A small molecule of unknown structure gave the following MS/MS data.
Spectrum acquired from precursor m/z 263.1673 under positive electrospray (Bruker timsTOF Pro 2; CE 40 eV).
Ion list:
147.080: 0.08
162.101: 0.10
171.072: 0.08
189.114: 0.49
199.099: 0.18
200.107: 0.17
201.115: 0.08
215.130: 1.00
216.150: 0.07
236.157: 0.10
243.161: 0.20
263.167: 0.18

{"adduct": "[M+H]+", "formula": "C14H19FN4", "smiles": "CCc1nnc(N2CCCC(F)C2)c(C#N)c1CC"}
